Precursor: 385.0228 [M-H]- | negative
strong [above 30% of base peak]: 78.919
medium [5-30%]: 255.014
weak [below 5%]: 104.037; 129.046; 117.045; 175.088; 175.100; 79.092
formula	C15H19BrN2O3S
fragments	255.014 C10H12BrN2O-, 78.919 Br-
diagnostic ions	78.919 = bromide
smiles	C(CCC#C)S(=O)(=O)Nc1cc(N2CCOCC2)ccc1Br
name	N-[2-bromo-5-(morpholin-4-yl)phenyl]pent-4-yne-1-sulfonamide
instrument	Bruker timsTOF Pro 2
collision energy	60 eV
ccs	183.7
